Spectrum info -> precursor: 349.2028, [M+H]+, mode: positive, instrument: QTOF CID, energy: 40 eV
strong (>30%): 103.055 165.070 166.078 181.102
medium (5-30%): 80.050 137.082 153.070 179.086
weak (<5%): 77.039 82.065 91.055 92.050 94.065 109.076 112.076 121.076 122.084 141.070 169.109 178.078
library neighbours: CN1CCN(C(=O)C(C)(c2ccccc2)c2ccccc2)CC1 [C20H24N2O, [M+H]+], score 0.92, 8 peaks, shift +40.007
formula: C21H24N4O
fragments: 181.102 C14H13+; 166.078 C13H10+; 103.055 C8H7+
diagnostic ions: 91.055 = benzyl/tropylium; 77.039 = phenyl
groups: methoxy, tertiary amine, benzene ring, pyrrolidine
smiles: COC1CN(CC(c2ccccc2)c2ccccc2)CC1c1c[nH]nn1
